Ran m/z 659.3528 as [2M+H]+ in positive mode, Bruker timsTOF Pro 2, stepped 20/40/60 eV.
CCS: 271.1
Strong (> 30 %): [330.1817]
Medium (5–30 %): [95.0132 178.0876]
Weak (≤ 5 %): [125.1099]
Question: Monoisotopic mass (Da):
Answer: 329.1739
Question: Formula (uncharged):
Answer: C18H23N3O3
Question: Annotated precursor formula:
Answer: C36H47N6O6+
Question: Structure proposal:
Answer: O=C(c1ccoc1)N1CCC(c2nc(C3CCCCC3)no2)CC1
